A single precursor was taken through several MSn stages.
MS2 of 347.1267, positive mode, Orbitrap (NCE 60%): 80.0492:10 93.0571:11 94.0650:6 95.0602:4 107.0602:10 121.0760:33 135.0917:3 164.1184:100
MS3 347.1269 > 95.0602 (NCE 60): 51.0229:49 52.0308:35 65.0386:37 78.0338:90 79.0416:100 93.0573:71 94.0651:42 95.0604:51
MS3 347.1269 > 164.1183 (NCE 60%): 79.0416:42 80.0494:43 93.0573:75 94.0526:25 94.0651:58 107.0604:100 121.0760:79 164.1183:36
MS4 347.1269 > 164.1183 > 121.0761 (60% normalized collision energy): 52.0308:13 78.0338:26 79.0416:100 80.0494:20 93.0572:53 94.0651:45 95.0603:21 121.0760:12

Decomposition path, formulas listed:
C17H20ClN4O2+ -(C12H13ClN2O2)-> C5H7N2+
C17H20ClN4O2+ -(C8H6ClNO2)-> C9H14N3+ -(C2H5N)-> C7H9N2+
{"adduct": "[M+H]+", "formula": "C17H19ClN4O2", "smiles": "COc1cc(NC(=O)N2CCN(c3ccncc3)CC2)ccc1Cl"}
